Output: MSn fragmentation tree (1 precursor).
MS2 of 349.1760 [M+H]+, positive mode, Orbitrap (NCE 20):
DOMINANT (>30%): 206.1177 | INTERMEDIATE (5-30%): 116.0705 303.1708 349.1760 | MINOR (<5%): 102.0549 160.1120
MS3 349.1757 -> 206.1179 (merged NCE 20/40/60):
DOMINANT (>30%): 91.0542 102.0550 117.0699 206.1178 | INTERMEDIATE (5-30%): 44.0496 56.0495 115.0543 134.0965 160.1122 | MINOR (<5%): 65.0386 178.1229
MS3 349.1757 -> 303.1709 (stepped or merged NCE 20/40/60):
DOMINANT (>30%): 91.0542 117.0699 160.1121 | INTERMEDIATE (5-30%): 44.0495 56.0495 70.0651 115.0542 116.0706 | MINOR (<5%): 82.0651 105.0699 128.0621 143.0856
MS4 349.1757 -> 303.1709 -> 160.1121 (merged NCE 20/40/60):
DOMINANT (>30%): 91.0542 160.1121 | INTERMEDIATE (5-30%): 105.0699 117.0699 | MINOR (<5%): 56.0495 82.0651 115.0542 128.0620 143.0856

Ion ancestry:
C18H25N2O5+ -(C6H9NO3)-> C12H16NO2+
C18H25N2O5+ -(CH2O2)-> C17H23N2O3+ -(C6H9NO3)-> C11H14N+
{"formula": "C18H24N2O5", "class": "Organic acids and derivatives > Carboxylic acids and derivatives > Amino acids, peptides, and analogues", "smiles": "CC(NC(CCc1ccccc1)C(=O)O)C(=O)N1CCCC1C(=O)O", "name": "Enalaprilat"}
